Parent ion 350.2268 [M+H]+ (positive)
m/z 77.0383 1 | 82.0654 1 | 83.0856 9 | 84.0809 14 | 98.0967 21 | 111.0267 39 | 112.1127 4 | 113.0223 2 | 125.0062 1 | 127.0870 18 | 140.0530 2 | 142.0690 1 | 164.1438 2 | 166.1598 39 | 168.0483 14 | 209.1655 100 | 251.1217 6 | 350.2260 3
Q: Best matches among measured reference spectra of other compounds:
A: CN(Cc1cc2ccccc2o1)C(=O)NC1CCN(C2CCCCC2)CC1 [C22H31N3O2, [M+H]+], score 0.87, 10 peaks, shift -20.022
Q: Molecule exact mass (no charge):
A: 349.2188
Q: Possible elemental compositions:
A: C19H31N3OS (+2.1 ppm), C16H29F6N (-2.6 ppm), C11H27N9O4 (+2.6 ppm), C21H32ClNO (+6.5 ppm), C9H26F3N9O2 (+9.6 ppm); 22 CHNOPSFCl formulas within 10 ppm
Q: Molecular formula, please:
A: C19H31N3OS
Q: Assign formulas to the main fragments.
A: 209.1655 C12H21N2O+, 166.1598 C11H20N+, 127.0870 C6H11N2O+, 111.0267 C6H7S+, 98.0967 C6H12N+
Q: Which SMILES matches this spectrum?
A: CN(CCc1cccs1)C(=O)NC1CCN(CC2CCCC2)CC1
Q: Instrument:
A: Bruker timsTOF Pro 2
Q: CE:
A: 40 eV
Q: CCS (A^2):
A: 182.5
